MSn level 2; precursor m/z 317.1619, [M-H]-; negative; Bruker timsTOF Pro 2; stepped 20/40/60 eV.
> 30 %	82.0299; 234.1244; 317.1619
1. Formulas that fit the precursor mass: C16H22N4O3 (0.0 ppm), C16H30O2S2 (+1.4 ppm), C16H25ClF2N2 (+5.5 ppm), C15H27ClN2O3 (-5.8 ppm), C10H24F2N4O5 (-7.2 ppm); 24 CHNOPSFCl formulas within 10 ppm
2. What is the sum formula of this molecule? C16H22N4O3
3. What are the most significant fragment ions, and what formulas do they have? 234.1244 C12H16N3O2-; 82.0299 C4H4NO-
4. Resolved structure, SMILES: CCn1cc(C2OCCCC2CNC(=O)c2ocnc2C)cn1
